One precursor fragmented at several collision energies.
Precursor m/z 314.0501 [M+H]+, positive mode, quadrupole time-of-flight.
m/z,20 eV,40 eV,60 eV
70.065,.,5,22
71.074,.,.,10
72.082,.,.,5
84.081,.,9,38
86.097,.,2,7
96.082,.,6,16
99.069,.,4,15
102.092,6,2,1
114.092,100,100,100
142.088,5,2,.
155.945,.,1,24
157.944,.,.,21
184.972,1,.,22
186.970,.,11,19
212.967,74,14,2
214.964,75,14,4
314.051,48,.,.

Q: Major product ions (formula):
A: 212.967 C7H6BrN2O+; 184.972 C6H6BrN2+; 155.945 C5H3BrN+; 114.092 C6H12NO+; 99.069 C5H9NO+; 96.082 C6H10N+; 84.081 C5H10N+; 70.065 C4H8N+
Q: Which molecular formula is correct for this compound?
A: C12H16BrN3O2
Q: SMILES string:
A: CC1CN(CC(=O)Nc2ccc(Br)cn2)CCO1
Q: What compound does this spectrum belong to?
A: N-(5-bromopyridin-2-yl)-2-(2-methylmorpholin-4-yl)acetamide
